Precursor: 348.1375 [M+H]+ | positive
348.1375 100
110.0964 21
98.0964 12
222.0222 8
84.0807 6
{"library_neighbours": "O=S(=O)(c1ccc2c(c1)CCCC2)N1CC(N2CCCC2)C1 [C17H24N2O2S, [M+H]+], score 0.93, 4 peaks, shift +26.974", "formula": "C17H21N3O3S", "groups": "tertiary amine; sulfonamide; benzene ring; pyrrolidine", "smiles": "Cc1nc(-c2ccc(S(=O)(=O)N3CC(N4CCCC4)C3)cc2)co1", "instrument": "Orbitrap ID-X", "collision_energy": "NCE 20%"}
